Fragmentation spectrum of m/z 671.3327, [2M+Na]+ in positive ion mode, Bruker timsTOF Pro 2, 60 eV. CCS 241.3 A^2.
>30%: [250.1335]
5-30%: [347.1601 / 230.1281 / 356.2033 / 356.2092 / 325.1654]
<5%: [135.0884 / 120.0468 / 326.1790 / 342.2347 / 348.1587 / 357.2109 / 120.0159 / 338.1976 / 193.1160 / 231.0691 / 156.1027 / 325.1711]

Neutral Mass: 324.1710
Formula: C14H21FN6O2
Smiles: Cc1cc(CN2CC(F)CC2CN(C)Cc2nc(=O)[nH][nH]2)on1
